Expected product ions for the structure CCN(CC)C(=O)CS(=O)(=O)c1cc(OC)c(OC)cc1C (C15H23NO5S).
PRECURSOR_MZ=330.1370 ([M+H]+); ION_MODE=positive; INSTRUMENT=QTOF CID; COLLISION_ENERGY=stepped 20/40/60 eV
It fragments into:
152.0836 100 C9H12O2+
137.0601 34 C8H9O2+
109.0654 22 C7H9O+
165.0915 17
330.1381 14 C15H24NO5S+
178.0540 11 C6H12NO3S+
91.0548 11 C7H7+
266.1757 9
151.0757 7 C9H11O2+
107.0499 6 C7H7O+
74.0971 5 C4H12N+
94.0418 5
150.0680 5 C9H10O2+
81.0706 4
136.0500 4
79.0548 3
100.0762 2 C5H10NO+
